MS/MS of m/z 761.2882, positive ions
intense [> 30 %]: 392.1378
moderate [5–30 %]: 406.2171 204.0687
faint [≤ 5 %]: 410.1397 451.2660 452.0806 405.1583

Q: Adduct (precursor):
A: [2M+Na]+
Q: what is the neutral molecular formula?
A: C20H20FN3O3
Q: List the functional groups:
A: amide, benzene ring, morpholine, furan, pyrazole, aryl fluoride
Q: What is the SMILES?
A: c1(C2COCCN2C(=O)c2cnn(-c3ccccc3F)c2C)ccc(C)o1
Q: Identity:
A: 4-[1-(2-fluorophenyl)-5-methyl-1H-pyrazole-4-carbonyl]-3-(5-methylfuran-2-yl)morpholine
Q: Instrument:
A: Bruker timsTOF Pro 2
Q: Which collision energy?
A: 60 eV
Q: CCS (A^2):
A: 272.8
